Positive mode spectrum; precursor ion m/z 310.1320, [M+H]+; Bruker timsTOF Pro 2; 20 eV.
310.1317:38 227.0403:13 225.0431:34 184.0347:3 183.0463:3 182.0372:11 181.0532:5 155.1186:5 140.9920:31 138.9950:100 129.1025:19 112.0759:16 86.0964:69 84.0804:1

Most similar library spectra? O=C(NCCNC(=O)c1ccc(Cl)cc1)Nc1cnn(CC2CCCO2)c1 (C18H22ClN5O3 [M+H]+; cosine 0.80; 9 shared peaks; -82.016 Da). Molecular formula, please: C15H20ClN3O2. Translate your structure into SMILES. C(CNC(=O)c1ccc(Cl)cc1)NC(=O)N(C)CC(=C)C.
